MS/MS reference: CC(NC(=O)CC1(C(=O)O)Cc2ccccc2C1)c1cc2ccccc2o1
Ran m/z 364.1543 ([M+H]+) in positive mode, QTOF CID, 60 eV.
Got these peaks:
91.055 (rel. 36) "C7H7+", 115.055 (rel. 91) "C9H7+", 117.070 (rel. 100) "C9H9+", 127.055 (rel. 17) "C10H7+", 129.070 (rel. 13) "C10H9+", 131.086 (rel. 2) "C10H11+", 144.058 (rel. 2) "C10H8O+", 145.065 (rel. 84) "C10H9O+"
Collision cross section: 267.6
